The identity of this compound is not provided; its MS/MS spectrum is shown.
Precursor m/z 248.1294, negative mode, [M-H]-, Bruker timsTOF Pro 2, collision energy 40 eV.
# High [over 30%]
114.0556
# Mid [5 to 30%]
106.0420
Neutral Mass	249.1365
Precursor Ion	C14H18NO3-
Fragments	114.0556 C5H8NO2-, 106.0420 C7H6O-
Formula	C14H19NO3
Rdbe	6
Smiles	COc1ccc(CCN2CCCC2C(=O)O)cc1
Name	(2R)-1-[2-(4-methoxyphenyl)ethyl]pyrrolidine-2-carboxylic acid
